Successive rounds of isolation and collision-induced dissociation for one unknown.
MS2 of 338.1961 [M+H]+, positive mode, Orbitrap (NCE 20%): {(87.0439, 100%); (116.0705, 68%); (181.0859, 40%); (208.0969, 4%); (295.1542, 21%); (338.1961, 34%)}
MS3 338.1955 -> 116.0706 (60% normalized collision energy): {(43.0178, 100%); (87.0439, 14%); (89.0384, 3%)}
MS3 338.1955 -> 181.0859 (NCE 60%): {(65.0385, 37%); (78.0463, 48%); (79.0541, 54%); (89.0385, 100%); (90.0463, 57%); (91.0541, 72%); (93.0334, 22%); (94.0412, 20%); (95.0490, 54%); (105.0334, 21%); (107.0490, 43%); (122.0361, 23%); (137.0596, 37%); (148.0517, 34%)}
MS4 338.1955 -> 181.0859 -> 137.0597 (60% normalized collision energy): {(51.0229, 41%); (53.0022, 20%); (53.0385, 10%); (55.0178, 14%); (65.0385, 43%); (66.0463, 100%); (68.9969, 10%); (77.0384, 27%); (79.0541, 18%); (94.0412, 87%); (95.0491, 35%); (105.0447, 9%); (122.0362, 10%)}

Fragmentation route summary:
C18H28NO5+ -(C13H18O3)-> C5H10NO2+
C18H28NO5+ -(C8H15NO2)-> C10H13O3+ -(C2H4O)-> C8H9O2+
FORMULA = C18H27NO5
SMILES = O(C)c1c(OC)cc(C2NCCC3(OCCO3)C2(C)C)cc1OC
